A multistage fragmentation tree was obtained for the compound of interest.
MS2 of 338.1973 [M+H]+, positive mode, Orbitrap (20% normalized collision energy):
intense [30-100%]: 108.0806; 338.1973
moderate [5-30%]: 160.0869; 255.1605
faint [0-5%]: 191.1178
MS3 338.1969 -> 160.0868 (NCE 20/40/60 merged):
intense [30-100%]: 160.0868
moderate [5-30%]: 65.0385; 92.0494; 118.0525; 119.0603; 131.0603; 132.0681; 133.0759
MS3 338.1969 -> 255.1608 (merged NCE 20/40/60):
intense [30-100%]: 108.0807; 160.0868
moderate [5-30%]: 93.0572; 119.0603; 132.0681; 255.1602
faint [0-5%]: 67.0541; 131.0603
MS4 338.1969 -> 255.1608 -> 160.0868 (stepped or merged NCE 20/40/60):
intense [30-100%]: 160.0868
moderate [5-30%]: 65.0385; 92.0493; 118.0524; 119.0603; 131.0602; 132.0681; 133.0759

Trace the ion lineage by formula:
C19H24N5O+ -(C10H14N2O)-> C9H10N3+
C19H24N5O+ -(C4H5NO)-> C15H19N4+ -(C6H9N)-> C9H10N3+
formula	C19H23N5O
name	1-methyl-2-{5-[(5-methyl-1,2-oxazol-3-yl)methyl]-octahydropyrrolo[3,4-c]pyrrol-2-yl}-1H-1,3-benzodiazole
smiles	Cc1cc(CN2CC3CN(c4nc5ccccc5n4C)CC3C2)no1
